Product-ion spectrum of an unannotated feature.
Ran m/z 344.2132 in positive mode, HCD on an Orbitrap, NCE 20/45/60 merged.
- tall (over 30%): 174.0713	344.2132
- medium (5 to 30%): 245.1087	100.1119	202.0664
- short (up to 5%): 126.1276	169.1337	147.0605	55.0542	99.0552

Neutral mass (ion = [M+H]+): 344.2132 - 1.0073 = 343.2059 Da.
Formula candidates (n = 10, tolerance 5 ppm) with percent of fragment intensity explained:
C20H26FN3O -0.2 ppm, 100%
C10H24F3N9O +1.0 ppm, 78%
C12H28ClF2N7 -1.0 ppm, 30%
C22H30ClN -2.2 ppm, 26%
C11H29N5O7 -2.3 ppm, 23%
The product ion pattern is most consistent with C20H26FN3O (mass error -0.2 ppm, RDBE 9).
How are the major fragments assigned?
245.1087 C14H14FN2O+, loss of C6H13N
202.0664 C12H9FNO+, loss of C8H18N2
174.0713 C11H9FN+, loss of C9H18N2O
126.1276 C8H16N+, loss of C12H11FN2O
100.1119 C6H14N+, loss of C14H13FN2O
Possible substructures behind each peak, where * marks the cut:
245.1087 *CCNC(=O)Cc1cccn1-c1ccc(F)cc1
202.0664 *C(=O)Cc1cccn1-c1ccc(F)cc1
174.0713 *Cc1cccn1-c1ccc(F)cc1
126.1276 *CCN1CCCCC1C
It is 2-[1-(4-FLUOROPHENYL)-1H-PYRROL-2-YL]-N-[2-(2-METHYLPIPERIDIN-1-YL)ETHYL]ACETAMIDE, C20H26FN3O; SMILES string CC1CCCCN1CCNC(=O)Cc1cccn1-c1ccc(F)cc1.
